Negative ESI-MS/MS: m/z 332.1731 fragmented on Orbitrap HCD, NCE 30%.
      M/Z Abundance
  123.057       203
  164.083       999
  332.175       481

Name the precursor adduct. [M-H]-. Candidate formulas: C8H25ClFN9O2 (0.0 ppm), C16H23N5O3 (+0.9 ppm), C13H27ClF3N3O (+2.7 ppm), C15H28ClN3O3 (-4.6 ppm), C15H27NO7 (+4.9 ppm); 14 CHNOPSFCl formulas within 5 ppm. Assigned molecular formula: C16H23N5O3. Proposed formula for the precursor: C16H22N5O3-. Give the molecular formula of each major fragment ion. 164.083 C8H10N3O-, 123.057 C6H7N2O-. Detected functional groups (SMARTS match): amide, lactam, pyrazole. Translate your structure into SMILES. CC1=NNC(=O)C1CCNC(=O)c1nn(C)c2c1CC(C)OC2C.
